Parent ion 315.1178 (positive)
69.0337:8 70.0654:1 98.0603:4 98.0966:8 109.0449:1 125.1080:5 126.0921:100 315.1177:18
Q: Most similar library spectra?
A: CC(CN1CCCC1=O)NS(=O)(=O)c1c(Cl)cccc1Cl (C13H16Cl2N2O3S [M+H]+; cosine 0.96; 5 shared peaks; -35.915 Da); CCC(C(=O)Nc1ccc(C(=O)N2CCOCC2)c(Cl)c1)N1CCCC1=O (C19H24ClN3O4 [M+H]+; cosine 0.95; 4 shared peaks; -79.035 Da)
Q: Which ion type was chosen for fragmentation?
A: [M+H]+
Q: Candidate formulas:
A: C16H23ClO2S (-0.7 ppm), C14H19FN2O3S (+1.5 ppm), C13H18N2O7 (-2.8 ppm), C9H23ClN6S2 (-2.8 ppm), C22H18S (-7.6 ppm); 50 CHNOPSFCl formulas within 10 ppm
Q: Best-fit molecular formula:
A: C14H19FN2O3S
Q: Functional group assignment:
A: lactam; sulfonamide; benzene ring; aryl fluoride
Q: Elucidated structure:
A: Cc1ccc(S(=O)(=O)NC(C)CN2CCCC2=O)c(F)c1
Q: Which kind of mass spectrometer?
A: Bruker timsTOF Pro 2
Q: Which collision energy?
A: 20/40/60 eV combined
Q: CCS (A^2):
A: 166.2
